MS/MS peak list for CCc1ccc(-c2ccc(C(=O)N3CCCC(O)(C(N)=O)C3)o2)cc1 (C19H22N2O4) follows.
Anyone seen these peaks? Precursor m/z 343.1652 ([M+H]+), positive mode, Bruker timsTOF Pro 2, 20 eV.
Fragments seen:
mzs = np.array([199.076, 143.082, 343.166, 298.144, 126.055, 171.077, 127.087, 153.066])
intensities = np.array([1.00, 0.97, 0.97, 0.46, 0.31, 0.27, 0.23, 0.05])
assignment = ["C13H11O2+", "C6H11N2O2+", "C19H23N2O4+", "C18H20NO3+", "C6H8NO2+", "C7H11N2O3+", "C6H11N2O+", "C7H9N2O2+"]
CCS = 186.1
